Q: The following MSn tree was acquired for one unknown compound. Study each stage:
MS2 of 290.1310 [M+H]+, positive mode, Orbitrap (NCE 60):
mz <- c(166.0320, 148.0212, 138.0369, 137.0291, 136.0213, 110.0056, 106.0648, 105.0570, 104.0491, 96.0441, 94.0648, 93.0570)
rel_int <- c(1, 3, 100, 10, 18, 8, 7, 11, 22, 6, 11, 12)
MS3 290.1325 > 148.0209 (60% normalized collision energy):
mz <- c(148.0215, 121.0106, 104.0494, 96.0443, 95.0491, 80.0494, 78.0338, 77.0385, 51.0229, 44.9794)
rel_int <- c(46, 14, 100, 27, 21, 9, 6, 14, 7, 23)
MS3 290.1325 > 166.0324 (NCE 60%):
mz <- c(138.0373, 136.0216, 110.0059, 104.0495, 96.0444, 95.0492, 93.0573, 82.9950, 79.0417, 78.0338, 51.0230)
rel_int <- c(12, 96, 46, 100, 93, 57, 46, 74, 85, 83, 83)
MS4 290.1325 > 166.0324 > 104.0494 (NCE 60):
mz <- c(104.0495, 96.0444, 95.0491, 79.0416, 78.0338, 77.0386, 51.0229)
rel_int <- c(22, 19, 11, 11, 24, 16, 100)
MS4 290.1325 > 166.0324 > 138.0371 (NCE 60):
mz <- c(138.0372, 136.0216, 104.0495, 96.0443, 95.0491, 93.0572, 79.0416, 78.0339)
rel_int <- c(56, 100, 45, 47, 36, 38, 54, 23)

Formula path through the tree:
C15H20N3OS+ -(C7H14N2O)-> C8H6NS+
C15H20N3OS+ -(C7H12N2)-> C8H8NOS+ -(CH2OS)-> C7H6N+
C15H20N3OS+ -(C7H12N2)-> C8H8NOS+ -(CO)-> C7H8NS+
Formula	C15H19N3OS
Smiles	CCSc1cccnc1C(=O)N1CCC(C)(C#N)CC1
